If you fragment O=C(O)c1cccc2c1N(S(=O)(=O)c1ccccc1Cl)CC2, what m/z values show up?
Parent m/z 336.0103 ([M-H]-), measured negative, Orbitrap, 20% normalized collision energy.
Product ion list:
**Tall (above 30% of base peak)** 174.9619 [C6H4ClO2S-],292.0198 [C14H11ClNO2S-]
**Medium (5-30%)** 190.9569,192.0812,228.0580
**Short (below 5%)** 98.9309,126.9951,256.0426 [C14H10NO2S-]
